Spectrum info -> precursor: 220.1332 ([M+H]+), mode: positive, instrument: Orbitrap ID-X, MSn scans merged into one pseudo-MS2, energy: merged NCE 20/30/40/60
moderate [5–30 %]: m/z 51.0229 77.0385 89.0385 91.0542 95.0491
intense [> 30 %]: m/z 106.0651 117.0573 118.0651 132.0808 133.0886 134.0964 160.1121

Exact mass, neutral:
219.1259
Proposed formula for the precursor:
C13H18NO2+
Any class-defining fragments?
91.0542 = benzyl/tropylium, 77.0385 = phenyl
What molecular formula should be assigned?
C13H17NO2
Predicted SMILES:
CC(CC(=O)O)N1CCCc2ccccc21
